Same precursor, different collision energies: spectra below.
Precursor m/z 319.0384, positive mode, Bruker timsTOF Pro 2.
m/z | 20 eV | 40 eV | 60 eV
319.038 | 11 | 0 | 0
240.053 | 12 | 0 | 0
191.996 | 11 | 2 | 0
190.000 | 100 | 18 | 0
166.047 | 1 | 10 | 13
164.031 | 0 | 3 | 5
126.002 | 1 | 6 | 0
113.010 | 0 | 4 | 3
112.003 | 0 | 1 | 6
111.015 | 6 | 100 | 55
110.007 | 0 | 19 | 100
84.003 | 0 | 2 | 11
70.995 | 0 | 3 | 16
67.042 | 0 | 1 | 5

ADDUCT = [M+H]+
FORMULA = C12H12F2N2O2S2
SMILES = CS(=O)(=O)Cc1nc(CNc2ccc(F)c(F)c2)cs1
